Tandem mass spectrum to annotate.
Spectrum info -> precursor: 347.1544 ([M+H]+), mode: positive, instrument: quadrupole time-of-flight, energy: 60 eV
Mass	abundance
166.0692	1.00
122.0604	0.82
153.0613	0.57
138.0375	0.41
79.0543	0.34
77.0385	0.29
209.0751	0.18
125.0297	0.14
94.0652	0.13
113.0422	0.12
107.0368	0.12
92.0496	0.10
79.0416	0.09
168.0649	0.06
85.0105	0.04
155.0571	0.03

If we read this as [M+H]+, the neutral should be 347.1544 - 1.0073 = 346.1471 Da.
68 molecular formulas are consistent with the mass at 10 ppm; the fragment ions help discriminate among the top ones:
C14H23FN4O3S -1.1 ppm, 100%
C17H22N4O2S +2.2 ppm, 100%
C15H27N2O3PS -2.5 ppm, 98%
C16H27ClN2O2S -3.0 ppm, 98%
C12H23ClN8S +4.7 ppm, 95%
Fragment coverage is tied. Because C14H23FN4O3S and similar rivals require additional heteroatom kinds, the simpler C17H22N4O2S is chosen (+2.2 ppm; RDBE 9).
Fragment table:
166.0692 C9H12NS+, loss of C8H11N3O2
153.0613 C8H11NS+, loss of C9H12N3O2
138.0375 C7H8NS+, loss of C10H15N3O2
122.0604 C7H8NO+, loss of C10H15N3OS
77.0385 C6H5+, loss of C11H18N4O2S
Annotation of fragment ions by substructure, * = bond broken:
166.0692 *CCc1nc2c(s1)CCCC2
153.0613 *Cc1nc2c(s1)CCCC2
138.0375 *c1nc2c(s1)CCCC2
122.0604 *Cc1cccc(OC)n1
Candidate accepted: COc1cccc(CNC(=O)NCCc2nc3c(s2)CCCC3)n1, C17H22N4O2S.
